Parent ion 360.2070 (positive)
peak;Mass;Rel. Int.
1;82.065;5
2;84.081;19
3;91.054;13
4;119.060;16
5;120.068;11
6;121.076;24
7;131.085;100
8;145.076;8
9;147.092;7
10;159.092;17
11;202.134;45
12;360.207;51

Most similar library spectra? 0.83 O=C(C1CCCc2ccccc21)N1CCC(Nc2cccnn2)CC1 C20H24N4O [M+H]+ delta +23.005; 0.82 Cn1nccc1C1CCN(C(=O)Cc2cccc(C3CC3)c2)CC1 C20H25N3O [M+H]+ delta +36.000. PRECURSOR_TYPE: [M+H]+. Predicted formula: C23H25N3O. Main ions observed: 202.134 C12H16N3+; 131.085 C10H11+; 84.081 C5H10N+. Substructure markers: 91.054 = benzyl/tropylium; 84.081 = tetrahydropyridinium (piperidine type). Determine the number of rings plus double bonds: 13. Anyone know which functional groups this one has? amide; benzene ring; pyridine; piperidine. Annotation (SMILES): O=C(C1CCCc2ccccc21)N1CCC(c2c[nH]c3ncccc23)CC1. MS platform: Orbitrap ID-X. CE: merged NCE 20/45/60.
